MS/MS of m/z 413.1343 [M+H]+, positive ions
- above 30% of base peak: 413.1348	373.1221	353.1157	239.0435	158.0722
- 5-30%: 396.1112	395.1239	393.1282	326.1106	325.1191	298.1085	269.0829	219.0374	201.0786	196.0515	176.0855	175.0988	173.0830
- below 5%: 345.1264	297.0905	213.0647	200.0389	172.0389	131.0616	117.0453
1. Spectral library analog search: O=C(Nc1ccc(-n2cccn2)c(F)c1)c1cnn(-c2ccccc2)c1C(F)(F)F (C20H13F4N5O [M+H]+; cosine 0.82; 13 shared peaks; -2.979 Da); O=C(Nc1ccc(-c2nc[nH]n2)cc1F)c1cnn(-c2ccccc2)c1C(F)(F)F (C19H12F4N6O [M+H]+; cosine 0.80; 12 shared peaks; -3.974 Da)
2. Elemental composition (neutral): C20H15F3N6O
3. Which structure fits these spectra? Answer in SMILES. c1cc(-c2ncn(C)n2)ccc1NC(=O)c1cnn(-c2ccccc2)c1C(F)(F)F
4. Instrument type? Bruker timsTOF Pro 2
5. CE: 40 eV
6. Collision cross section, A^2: 205.8
